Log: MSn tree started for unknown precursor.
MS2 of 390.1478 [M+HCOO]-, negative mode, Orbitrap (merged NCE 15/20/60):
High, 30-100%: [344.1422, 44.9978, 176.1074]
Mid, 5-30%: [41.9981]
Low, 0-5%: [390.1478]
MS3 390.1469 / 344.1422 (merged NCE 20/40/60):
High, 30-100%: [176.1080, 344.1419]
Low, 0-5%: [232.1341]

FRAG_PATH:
C21H25ClNO4-, minus CH2O2 gives C20H23ClNO2-
1. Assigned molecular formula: C20H24ClNO2
2. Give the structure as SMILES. CC(C)(C)c1ccc(C(=O)NCCC(O)c2cccc(Cl)c2)cc1
3. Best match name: 4-tert-butyl-N-[3-(3-chlorophenyl)-3-hydroxypropyl]benzamide
